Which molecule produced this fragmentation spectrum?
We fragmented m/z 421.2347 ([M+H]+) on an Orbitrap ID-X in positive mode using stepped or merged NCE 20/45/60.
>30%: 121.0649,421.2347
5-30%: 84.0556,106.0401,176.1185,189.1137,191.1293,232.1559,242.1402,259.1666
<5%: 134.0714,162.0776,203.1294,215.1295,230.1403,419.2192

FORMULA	C23H28N6O2
NAME	3-(4-METHOXYPHENYL)-N-{1-[5-(4-METHYLPIPERIDIN-1-YL)PYRIMIDIN-4-YL]-1H-PYRAZOL-4-YL}PROPANAMIDE
SMILES	COc1ccc(CCC(=O)Nc2cnn(-c3ncncc3N3CCC(C)CC3)c2)cc1
